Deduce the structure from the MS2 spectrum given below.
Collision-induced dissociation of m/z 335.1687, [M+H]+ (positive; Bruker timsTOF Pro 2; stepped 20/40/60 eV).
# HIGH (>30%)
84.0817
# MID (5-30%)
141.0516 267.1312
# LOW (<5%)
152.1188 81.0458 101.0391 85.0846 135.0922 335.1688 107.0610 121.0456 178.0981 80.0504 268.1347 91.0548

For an [M+H]+ ion, the uncharged species has mass 335.1687 - 1.0073 = 334.1614 Da.
Of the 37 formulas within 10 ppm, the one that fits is C17H20F2N4O (+2.7 ppm, RDBE 9).
Fragment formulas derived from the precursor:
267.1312 C14H17F2N2O+, loss of C3H4N2
141.0516 C8H7F2+, loss of C9H14N4O
135.0922 C8H11N2+, loss of C9H10F2N2O
101.0391 C8H5+, loss of C9H16F2N4O
84.0817 C5H10N+, loss of C12H11F2N3O; tetrahydropyridinium (piperidine type)
Fragment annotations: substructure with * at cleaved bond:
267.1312 *C1CCCCN1C(=O)NC(C)c1cccc(F)c1F
141.0516 *C(C)c1cccc(F)c1F
135.0922 *CCCCC(*)c1cn[nH]c1
84.0817 *C1CCCCN1*
Formula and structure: C17H20F2N4O; Fc1c(F)cccc1C(C)NC(=O)N1CCCCC1c1cn[nH]c1
